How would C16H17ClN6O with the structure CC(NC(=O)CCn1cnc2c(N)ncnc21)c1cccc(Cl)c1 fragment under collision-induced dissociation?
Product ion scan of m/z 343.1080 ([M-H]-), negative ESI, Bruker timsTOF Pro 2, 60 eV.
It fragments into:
m/z (Th) | 92.0255 | 107.0361 | 134.0475
Intensity | 8 | 38 | 100
annotation | - | - | C5H4N5-
